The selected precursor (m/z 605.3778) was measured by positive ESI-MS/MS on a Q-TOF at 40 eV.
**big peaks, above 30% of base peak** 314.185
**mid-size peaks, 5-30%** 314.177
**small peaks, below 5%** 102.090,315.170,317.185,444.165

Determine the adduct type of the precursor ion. [2M+Na]+. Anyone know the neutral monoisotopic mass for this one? 291.1947. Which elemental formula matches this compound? C16H25N3O2. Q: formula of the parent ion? C32H50N6NaO4+. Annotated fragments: 314.185 C16H25N3NaO2+; 102.090 C5H12NO+. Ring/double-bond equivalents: 6. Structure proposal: Cc1cnn(CC2CCCN2C(=O)CCC2CCCO2)c1.
